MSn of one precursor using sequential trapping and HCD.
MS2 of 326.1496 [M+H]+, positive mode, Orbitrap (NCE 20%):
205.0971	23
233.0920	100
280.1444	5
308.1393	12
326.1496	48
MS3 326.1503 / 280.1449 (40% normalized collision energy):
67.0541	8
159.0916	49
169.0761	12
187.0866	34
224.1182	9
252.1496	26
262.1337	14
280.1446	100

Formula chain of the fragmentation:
C18H20N3O3+, minus CH2O2 gives C17H18N3O+
Which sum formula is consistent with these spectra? C18H19N3O3
Proposed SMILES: O=C(O)c1cccc(N2CCCC(C(=O)Nc3ccccc3)C2)n1
